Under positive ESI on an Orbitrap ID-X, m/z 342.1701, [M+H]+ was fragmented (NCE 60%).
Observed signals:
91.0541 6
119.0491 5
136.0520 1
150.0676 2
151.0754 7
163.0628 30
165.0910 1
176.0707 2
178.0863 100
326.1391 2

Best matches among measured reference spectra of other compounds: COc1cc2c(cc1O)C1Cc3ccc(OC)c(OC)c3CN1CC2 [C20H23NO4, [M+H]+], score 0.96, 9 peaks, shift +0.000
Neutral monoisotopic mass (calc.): 341.1627
Possible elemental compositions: C20H23NO4 (+0.3 ppm), C15H24ClN5O2 (+2.8 ppm), C17H24FNO5 (-3.0 ppm), C13H20FN7O3 (+4.9 ppm); 20 CHNOPSFCl formulas within 5 ppm
State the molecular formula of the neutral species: C20H23NO4
Can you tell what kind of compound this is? Alkaloids and derivatives > Protoberberine alkaloids and derivatives
Deduced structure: C1Cc2cc(O)c(OC)cc2C2Cc3ccc(OC)c(OC)c3CN12
Can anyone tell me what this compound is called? (+)-Corypalmine
Occurs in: Annona leptopetala, Guatteria friesiana, among others
